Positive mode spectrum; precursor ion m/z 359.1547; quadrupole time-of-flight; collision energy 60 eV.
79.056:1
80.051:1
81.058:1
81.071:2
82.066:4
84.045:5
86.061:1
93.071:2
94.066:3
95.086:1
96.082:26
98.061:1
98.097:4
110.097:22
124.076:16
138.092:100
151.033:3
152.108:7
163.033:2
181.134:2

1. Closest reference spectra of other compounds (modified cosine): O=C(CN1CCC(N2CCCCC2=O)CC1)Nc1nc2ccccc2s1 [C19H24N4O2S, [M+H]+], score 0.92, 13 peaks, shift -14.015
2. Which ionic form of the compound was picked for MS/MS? [M+H]+
3. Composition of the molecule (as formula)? C18H22N4O2S
4. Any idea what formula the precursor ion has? C18H23N4O2S+
5. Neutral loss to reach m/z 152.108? C9H9N3OS
6. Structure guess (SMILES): O=C(CN1CCC(N2CCCC2=O)CC1)Nc1nc2ccccc2s1
